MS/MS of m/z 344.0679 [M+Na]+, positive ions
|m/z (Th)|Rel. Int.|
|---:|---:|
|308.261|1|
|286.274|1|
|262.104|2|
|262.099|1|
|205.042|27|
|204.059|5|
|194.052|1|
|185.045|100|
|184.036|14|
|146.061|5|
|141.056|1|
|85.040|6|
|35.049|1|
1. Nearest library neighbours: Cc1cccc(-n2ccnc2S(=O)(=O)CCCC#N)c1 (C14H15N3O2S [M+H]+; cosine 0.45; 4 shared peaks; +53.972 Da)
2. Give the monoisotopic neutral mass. 321.0783
3. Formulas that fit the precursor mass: C14H15N3O4S (+1.1 ppm), C9H15F4N3O3S (+5.2 ppm), C13H18Cl2FN3O (-7.5 ppm); 71 CHNOPSFCl formulas within 10 ppm
4. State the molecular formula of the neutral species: C14H15N3O4S
5. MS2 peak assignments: 204.059 C10H10N3S+; 185.045 C9H8NNaO2+; 184.036 C9H7NNaO2+
6. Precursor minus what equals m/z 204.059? C4H5NaO4
7. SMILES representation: Cc1c(S(=O)(=O)N2CCc3cccc(C(=O)O)c32)cnn1C
8. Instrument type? Bruker timsTOF Pro 2
9. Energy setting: 40 eV
10. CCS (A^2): 172.2
